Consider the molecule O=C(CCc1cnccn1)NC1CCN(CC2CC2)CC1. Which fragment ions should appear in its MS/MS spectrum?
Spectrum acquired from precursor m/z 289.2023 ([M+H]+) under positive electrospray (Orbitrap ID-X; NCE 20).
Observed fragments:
-----
#1 [84.0804,3] "C5H10N+"
#2 [135.0549,31] "C7H7N2O+"
#3 [138.1273,8] "C9H16N+"
#4 [235.1554,2] "C12H19N4O+"
#5 [289.2024,100] "C16H25N4O+"
-----
